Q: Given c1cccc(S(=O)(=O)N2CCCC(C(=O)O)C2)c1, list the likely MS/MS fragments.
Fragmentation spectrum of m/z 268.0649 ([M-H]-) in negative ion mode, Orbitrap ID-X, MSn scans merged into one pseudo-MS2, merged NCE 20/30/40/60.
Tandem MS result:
61.9704 <12.3> 63.9622 <64.0> 64.9701 <12.8> 77.9653 <2.6>
78.9732 <18.8> 79.9810 <11.0> 92.0504 <33.0> 93.0344 <6.5>
141.0013 <100.0> 156.0122 <56.4> 224.0744 <94.1> 268.0642 <7.0>
